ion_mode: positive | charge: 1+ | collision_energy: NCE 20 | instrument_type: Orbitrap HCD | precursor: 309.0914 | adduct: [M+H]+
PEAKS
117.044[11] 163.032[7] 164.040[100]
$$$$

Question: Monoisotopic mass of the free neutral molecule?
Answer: 308.0844
Question: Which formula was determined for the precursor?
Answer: C15H13N6S+
Question: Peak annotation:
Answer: 164.040 C8H8N2S+; 163.032 C8H7N2S+; 117.044 C7H5N2+
Question: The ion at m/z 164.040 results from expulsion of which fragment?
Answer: C7H5N4
Question: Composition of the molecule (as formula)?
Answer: C15H12N6S
Question: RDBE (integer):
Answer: 13
Question: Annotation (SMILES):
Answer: Cn1c(Sc2nnnn2-c2ccccc2)nc2ccccc21
